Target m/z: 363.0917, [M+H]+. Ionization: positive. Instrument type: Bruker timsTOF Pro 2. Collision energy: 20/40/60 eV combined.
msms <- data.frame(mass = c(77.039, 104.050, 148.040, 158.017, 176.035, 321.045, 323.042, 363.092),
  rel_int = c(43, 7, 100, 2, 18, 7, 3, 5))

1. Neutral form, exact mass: 362.0833
2. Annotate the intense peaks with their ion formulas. 321.045 C15H11ClFN2O3+, 176.035 C9H6NO3+, 148.040 C8H6NO2+, 104.050 C7H6N+, 77.039 C6H5+
3. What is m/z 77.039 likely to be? C6H5+
4. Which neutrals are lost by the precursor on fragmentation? C3H6 (propene) to 321.045
5. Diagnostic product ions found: 77.039 = phenyl
6. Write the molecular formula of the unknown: C18H16ClFN2O3
7. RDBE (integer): 11
8. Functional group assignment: amide; benzene ring; aryl fluoride; aryl chloride
9. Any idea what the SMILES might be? c12ccccc1oc(=O)n2CC(=O)N(c1ccc(F)cc1Cl)C(C)C
